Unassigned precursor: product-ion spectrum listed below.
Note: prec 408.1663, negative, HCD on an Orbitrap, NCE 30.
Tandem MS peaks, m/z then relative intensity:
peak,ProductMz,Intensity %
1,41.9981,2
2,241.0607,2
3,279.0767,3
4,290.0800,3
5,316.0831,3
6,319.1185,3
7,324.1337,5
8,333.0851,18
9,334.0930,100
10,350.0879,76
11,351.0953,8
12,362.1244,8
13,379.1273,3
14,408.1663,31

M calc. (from [M-H]-): 408.1663 + 1.0073 = 409.1736 Da
54 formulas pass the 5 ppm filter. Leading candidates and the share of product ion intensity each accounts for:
C16H32ClN5OS2 -0.3 ppm, 98%
C13H27N7O6S -1.9 ppm, 99%
C19H25F2N5OS -3.0 ppm, 99%
C21H23N5O4 -3.5 ppm, 99%
Result: C21H23N5O4 (-3.5 ppm, RDBE 13). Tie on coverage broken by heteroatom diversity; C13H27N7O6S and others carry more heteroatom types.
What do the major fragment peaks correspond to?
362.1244 C19H16N5O3-, loss of ethanol (C2H6O)
351.0953 C17H13N5O4-, loss of C4H9
350.0879 C17H12N5O4-, loss of C4H10
334.0930 C17H12N5O3-, loss of C4H10O
Likely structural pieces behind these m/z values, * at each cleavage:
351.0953 *Oc1cc(Nc2nc(=O)[nH]nc2C)c(O*)cc1NC(=O)c1ccccc1
350.0879 *Oc1cc(Nc2nc(=O)[nH]nc2C)c(O*)cc1NC(=O)c1ccccc1
The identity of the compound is c1(Nc2cc(OCC)c(NC(=O)c3ccccc3)cc2OCC)nc(=O)[nH]nc1C, formula C21H23N5O4.
